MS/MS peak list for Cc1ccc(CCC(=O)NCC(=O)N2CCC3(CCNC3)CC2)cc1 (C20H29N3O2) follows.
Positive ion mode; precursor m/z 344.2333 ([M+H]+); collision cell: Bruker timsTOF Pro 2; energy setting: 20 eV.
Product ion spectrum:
M/Z,height,assignment
141.139,100.0,C8H17N2+
344.234,57.2,C20H30N3O2+
198.161,8.1,C10H20N3O+
204.103,6.8,C12H14NO2+
147.081,2.0,C10H11O+
176.107,2.0,C11H14NO+
